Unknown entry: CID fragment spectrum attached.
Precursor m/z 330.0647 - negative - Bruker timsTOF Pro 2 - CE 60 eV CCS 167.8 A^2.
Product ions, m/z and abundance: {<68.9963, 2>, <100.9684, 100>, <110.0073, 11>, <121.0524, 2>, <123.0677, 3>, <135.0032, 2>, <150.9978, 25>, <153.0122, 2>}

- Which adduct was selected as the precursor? [M-H]-
- What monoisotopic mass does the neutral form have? 331.0715
- What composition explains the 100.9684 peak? CF3S-
- What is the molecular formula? C12H12F3N5OS
- How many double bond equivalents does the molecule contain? 8
- Structural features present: amide, thioether, pyridine, trifluoromethyl
- Predicted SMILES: C(CCNC(=O)c1cccnc1SC(F)(F)F)c1nc[nH]n1
